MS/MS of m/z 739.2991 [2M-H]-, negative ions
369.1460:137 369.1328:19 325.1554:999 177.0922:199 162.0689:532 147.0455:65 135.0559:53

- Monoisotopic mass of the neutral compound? 370.1529
- What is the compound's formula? C20H22N2O5
- Give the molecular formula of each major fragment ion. 369.1460 C20H21N2O5-, 325.1554 C19H21N2O3-, 177.0922 C11H13O2-, 147.0455 C9H7O2-, 135.0559 C7H7N2O-
- Canonical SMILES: COc1cc2c(cc1OC)C(CC(=O)O)N(C(=O)c1cccc(C)n1)CC2
- Instrument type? Bruker timsTOF Pro 2
- Which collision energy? 60 eV
- CCS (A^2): 262.9
